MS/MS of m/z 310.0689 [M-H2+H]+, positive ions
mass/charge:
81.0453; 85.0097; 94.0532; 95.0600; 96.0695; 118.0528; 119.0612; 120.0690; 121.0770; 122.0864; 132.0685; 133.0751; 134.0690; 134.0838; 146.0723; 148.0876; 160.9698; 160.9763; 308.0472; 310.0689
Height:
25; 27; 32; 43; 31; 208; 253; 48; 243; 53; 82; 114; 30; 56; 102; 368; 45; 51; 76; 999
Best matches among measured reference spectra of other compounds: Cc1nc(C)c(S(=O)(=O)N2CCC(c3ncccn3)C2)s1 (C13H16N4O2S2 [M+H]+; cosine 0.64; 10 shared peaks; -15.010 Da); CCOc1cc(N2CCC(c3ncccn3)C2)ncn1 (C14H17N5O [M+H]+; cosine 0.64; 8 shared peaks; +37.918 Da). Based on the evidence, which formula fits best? C13H17N3O2S2. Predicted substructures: sulfonamide; thiophene; imidazole. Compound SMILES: Cc1ccc(S(=O)(=O)NCC2CCc3nccn3C2)s1. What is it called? N-({5H,6H,7H,8H-imidazo[1,2-a]pyridin-6-yl}methyl)-5-methylthiophene-2-sulfonamide. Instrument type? Bruker timsTOF Pro 2. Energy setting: 20/40/60 eV combined. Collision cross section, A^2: 172.5.
